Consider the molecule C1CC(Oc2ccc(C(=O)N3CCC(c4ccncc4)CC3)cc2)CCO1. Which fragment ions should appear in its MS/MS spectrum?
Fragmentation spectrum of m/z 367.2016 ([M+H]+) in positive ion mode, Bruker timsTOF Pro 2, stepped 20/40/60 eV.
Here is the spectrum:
BIG PEAKS [30-100%]: 121.029 [C7H5O2+], 367.202 [C22H27N2O3+]. MID-SIZE PEAKS [5-30%]: 93.034 [C6H5O+], 120.081 [C8H10N+], 205.086 [C12H13O3+], 283.144 [C17H19N2O2+]. SMALL PEAKS [0-5%]: 161.108 [C10H13N2+], 163.123 [C10H15N2+].
